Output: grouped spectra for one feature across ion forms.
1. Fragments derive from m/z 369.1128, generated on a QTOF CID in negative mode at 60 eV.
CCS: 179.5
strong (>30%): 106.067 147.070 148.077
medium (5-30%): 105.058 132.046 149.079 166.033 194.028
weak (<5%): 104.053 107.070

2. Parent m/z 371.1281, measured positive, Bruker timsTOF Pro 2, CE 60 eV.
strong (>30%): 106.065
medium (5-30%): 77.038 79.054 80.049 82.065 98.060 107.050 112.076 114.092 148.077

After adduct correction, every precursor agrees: 370.1201 from 369.1128 as [M-H]-, 370.1208 from 371.1281 as [M+H]+.
Molecular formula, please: C16H22N2O6S
Note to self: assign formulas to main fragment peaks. from the [M-H]- precursor, 148.077 C9H10NO-; 147.070 C9H9NO-; 132.046 C8H6NO-; 106.067 C7H8N-; 105.058 C7H7N-
Molecular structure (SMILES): COCC1(C(=O)O)CCCN1S(=O)(=O)c1cc(NC(C)=O)ccc1C
